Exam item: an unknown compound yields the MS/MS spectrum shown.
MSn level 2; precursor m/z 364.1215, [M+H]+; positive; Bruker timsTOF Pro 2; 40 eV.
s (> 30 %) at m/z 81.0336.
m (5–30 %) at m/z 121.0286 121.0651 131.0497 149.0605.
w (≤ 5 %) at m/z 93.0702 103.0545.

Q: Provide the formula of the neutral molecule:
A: C18H21NO5S
Q: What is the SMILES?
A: o1cccc1CN(C(=O)c1ccccc1OCC)C1CCS(=O)(=O)C1
Q: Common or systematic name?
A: N-(1,1-dioxo-1lambda6-thiolan-3-yl)-2-ethoxy-N-[(furan-2-yl)methyl]benzamide
